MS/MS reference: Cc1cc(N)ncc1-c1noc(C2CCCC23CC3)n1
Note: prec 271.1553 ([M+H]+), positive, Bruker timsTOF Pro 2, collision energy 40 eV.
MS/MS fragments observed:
strong (>30%): 271.1559 175.0619 150.0679 149.0826 148.0748 134.0718 132.0563 95.0862
medium (5-30%): 148.0512 147.0674 122.0719 105.0455
